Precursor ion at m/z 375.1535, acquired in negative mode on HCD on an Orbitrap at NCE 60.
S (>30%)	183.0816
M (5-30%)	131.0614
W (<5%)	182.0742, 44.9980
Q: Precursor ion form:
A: [M-H]-
Q: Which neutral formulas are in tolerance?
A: C14H28Cl2F2N4O (-0.1 ppm), C23H24N2OS (-0.4 ppm), C12H21FN8O5 (-3.0 ppm); 48 CHNOPSFCl formulas within 5 ppm
Q: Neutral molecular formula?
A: C23H24N2OS
Q: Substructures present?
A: aniline nitrogen, thiol, benzene ring
Q: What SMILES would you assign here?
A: Cc1ccccc1NC(S)=NCCOc1ccccc1Cc1ccccc1
